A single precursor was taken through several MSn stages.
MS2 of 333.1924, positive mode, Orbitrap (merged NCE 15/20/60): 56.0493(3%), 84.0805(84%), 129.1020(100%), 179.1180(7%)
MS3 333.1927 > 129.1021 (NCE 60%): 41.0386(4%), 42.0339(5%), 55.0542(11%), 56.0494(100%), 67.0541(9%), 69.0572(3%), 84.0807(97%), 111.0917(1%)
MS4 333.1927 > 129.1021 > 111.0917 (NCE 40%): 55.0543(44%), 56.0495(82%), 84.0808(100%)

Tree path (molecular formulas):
C17H25N4O3+ -(C11H12N2O2)-> C6H13N2O+ -(H2O)-> C6H11N2+
Q: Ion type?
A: [M+H]+
Q: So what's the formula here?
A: C17H24N4O3
Q: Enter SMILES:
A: CN(C)C(=O)c1ccc(CNC(=O)NC2CCCCNC2=O)cc1
